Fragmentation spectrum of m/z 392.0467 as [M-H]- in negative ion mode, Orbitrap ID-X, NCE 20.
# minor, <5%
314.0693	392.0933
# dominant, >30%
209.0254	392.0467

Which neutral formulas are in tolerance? C17H9FN7O2P (+0.1 ppm), C12H14Cl2F5N5 (-1.7 ppm), C17H16ClN3O4S (-2.6 ppm), C13H19Cl2F2NO6 (-4.5 ppm); 95 CHNOPSFCl formulas within 5 ppm
Give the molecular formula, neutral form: C17H16ClN3O4S
Structure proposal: Cc1cc(Cl)ccc1OCc1nc(-c2ccc(NS(C)(=O)=O)cc2)no1
What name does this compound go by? N-(4-{5-[(4-chloro-2-methylphenoxy)methyl]-1,2,4-oxadiazol-3-yl}phenyl)methanesulfonamide
